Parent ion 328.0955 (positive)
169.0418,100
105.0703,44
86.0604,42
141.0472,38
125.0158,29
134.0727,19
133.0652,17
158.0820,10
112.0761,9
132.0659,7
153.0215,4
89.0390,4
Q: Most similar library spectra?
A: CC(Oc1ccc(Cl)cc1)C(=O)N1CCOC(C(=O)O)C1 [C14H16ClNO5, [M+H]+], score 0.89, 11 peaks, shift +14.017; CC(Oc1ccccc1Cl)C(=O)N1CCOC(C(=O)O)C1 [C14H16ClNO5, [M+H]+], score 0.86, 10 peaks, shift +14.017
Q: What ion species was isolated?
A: [M+H]+
Q: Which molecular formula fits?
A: C15H18ClNO5
Q: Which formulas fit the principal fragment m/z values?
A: 169.0418 C9H10ClO+; 105.0703 C8H9+; 86.0604 C4H8NO+
Q: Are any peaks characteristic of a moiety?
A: 125.0158 = chlorobenzyl
Q: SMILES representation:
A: C1CN(C(=O)C(C)Oc2cc(C)ccc2Cl)C(C(=O)O)CO1
Q: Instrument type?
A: Bruker timsTOF Pro 2
Q: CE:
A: 40 eV
Q: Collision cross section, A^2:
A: 170.7
